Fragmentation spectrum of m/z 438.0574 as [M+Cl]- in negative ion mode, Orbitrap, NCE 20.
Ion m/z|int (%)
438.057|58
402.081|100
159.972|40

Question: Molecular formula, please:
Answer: C17H23Cl2N3O2S
Question: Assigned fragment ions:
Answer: 402.081 C17H22Cl2N3O2S-
Question: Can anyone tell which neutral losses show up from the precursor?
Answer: ClH (hydrogen chloride) to 402.081
Question: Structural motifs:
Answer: tertiary amine; urea; thioether; benzene ring; morpholine; aryl chloride
Question: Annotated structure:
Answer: O=C(NCC1(N2CCOCC2)CCSCC1)Nc1ccc(Cl)c(Cl)c1
